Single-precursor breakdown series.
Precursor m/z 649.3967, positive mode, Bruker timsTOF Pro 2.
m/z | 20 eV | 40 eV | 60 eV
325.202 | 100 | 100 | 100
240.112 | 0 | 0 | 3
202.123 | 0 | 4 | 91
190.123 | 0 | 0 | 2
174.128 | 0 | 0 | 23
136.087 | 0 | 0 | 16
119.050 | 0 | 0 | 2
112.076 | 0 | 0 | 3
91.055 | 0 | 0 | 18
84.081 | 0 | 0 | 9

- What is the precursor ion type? [2M+H]+
- Peak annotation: 325.202 C19H25N4O+; 202.123 C13H16NO+; 174.128 C12H16N+; 136.087 C7H10N3+; 91.055 C7H7+
- Molecular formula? C19H24N4O
- Enter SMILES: Cc1cnc(NCc2ccc(C(=O)N3CCCCC3)cc2)nc1C
